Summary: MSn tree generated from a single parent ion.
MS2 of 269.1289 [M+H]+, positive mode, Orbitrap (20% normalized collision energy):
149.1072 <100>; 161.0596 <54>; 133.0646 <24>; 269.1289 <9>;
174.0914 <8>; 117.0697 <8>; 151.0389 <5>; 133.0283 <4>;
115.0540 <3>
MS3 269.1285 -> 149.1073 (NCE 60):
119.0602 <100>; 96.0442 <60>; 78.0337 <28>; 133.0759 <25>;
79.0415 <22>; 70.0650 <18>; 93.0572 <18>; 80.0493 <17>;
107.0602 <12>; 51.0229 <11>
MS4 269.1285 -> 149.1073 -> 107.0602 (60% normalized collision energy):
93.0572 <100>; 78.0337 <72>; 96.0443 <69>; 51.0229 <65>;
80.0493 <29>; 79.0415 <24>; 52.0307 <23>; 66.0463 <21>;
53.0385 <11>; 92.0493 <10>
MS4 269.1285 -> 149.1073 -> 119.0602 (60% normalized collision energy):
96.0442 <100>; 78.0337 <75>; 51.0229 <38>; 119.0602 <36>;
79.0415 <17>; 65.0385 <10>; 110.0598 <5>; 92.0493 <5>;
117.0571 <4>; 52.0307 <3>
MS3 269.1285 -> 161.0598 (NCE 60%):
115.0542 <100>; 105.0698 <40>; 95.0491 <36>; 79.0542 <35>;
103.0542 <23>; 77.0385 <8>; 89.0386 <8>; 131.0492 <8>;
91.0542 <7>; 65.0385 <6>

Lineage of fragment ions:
C16H17N2O2+ -(C6H8N2)-> C10H9O2+
formula: C16H16N2O2
smiles: CN(C(=O)c1ccccc1OC1CC1)c1ccccn1
